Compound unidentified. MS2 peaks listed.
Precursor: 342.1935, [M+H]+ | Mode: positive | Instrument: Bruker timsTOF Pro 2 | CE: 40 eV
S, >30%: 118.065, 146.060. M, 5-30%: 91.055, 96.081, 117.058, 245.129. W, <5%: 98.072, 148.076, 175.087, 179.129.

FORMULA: C18H23N5O2
SMILES: Cn1cnnc1CC1(O)CCCN(C(=O)c2cccnc2C2CC2)C1
